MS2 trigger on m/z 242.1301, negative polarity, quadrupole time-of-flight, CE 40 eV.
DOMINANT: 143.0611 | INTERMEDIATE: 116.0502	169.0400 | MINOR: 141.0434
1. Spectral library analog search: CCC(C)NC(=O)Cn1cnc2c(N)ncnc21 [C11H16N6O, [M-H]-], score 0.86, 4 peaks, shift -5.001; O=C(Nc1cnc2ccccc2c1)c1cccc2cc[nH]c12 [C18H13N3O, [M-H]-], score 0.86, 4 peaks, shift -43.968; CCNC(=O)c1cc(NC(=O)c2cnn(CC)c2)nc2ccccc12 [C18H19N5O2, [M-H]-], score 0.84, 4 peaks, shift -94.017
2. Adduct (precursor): [M-H]-
3. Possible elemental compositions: C14H17N3O (+0.9 ppm), C13H22ClNO (-6.6 ppm), C7H14FN9 (+7.2 ppm); 8 CHNOPSFCl formulas within 10 ppm
4. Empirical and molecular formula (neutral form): C14H17N3O
5. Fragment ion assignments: 169.0400 C10H5N2O-; 143.0611 C9H7N2-
6. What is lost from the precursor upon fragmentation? C4H11N (diethylamine) to 169.0400
7. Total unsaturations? 8
8. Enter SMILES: CCN(CC)C(=O)Nc1cnc2ccccc2c1
